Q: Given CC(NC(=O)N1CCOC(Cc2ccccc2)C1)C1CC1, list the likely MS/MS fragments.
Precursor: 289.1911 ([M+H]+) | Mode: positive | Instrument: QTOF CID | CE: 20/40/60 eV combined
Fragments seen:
[289.192, 100%](C17H25N2O2+) [178.124, 77%](C11H16NO+) [91.055, 66%](C7H7+) [117.071, 54%](C9H9+) [204.103, 28%](C12H14NO2+) [115.055, 22%](C9H7+) [221.130, 13%](C12H17N2O2+) [186.092, 7%](C12H12NO+) [74.061, 4%](C3H8NO+) [131.050, 3%](C9H7O+)
